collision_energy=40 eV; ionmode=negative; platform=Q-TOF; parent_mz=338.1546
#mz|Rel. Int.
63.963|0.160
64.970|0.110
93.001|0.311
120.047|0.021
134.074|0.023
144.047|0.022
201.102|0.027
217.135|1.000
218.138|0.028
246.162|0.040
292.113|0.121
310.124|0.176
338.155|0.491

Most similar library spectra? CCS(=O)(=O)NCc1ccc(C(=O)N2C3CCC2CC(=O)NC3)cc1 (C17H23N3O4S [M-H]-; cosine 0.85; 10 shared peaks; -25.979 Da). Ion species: [M-H]-. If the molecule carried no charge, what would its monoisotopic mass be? 339.1617. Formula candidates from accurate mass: C16H25N3O3S (+0.6 ppm), C11H20F3N7O2 (-3.5 ppm), C12H21N9OS (+8.5 ppm), C11H23ClFN7O2 (+9.7 ppm); 40 CHNOPSFCl formulas within 10 ppm. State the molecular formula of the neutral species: C16H25N3O3S. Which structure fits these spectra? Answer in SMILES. CCS(=O)(=O)NCc1ccc(C(=O)N2CCNC(C)(C)C2)cc1.
